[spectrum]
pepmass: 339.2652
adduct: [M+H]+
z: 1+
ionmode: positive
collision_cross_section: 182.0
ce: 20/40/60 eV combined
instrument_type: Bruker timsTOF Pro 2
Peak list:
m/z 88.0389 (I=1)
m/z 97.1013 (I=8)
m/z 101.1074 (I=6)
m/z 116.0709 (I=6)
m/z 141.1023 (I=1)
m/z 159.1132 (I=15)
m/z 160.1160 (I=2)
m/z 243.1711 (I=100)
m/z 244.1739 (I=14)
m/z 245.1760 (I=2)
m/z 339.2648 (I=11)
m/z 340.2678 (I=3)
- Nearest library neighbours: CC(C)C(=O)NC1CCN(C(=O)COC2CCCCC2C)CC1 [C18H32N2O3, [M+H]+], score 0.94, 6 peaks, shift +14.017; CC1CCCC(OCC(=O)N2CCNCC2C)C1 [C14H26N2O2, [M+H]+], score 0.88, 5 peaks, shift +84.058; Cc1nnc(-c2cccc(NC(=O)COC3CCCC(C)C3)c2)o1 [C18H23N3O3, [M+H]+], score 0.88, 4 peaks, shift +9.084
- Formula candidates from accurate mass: C12H34N8OS (+0.9 ppm), C19H34N2O3 (+2.9 ppm), C17H36F2N2S (+3.5 ppm), C24H34O (-9.0 ppm); 13 CHNOPSFCl formulas within 10 ppm
- Neutral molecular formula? C19H34N2O3
- Suggested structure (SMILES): CC1CCCCC1OCC(=O)N1CCCN(C(=O)C(C)(C)C)CC1
